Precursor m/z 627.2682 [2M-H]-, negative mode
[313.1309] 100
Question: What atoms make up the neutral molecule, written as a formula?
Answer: C16H18N4O3
Question: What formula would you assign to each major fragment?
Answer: 313.1309 C16H17N4O3-
Question: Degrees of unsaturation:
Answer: 10
Question: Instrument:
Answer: Bruker timsTOF Pro 2
Question: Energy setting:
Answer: 20 eV
Question: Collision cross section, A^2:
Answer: 246.8
